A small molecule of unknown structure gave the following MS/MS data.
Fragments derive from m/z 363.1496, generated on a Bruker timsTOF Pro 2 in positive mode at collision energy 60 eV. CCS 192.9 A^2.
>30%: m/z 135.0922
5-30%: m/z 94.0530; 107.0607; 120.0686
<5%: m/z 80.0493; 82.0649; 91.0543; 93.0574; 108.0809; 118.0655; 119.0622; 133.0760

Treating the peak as [M+H]+ leaves a neutral of 363.1496 - 1.0073 = 362.1423 Da.
Of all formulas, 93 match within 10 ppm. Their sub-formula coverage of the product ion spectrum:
C25H18N2O +1.1 ppm, 100%
C17H22N4O3S +2.9 ppm, 100%
C13H22N4O8 -4.0 ppm, 100%
Candidates C17H22N4O3S and C25H18N2O share identical fragment coverage; final call C17H22N4O3S (+2.9 ppm, RDBE 9).
Peak-by-peak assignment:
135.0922 C8H11N2+, loss of C9H12N2O3S
120.0686 C7H8N2+, loss of C10H15N2O3S
118.0655 C8H8N+, loss of C9H15N3O3S
108.0809 C7H10N+, loss of C10H13N3O3S
107.0607 C6H7N2+, loss of C11H16N2O3S
94.0530 C5H6N2+, loss of C12H17N2O3S
Substructure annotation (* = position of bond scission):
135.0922 *Cc1cn2c(n1)CCCC2
120.0686 *c1cn2c(n1)CCCC2
Annotated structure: 4-[({5H,6H,7H,8H-imidazo[1,2-a]pyridin-2-yl}methyl)(methyl)sulfamoyl]-N-methylbenzamide (C17H22N4O3S), CNC(=O)c1ccc(S(=O)(=O)N(C)Cc2cn3c(n2)CCCC3)cc1
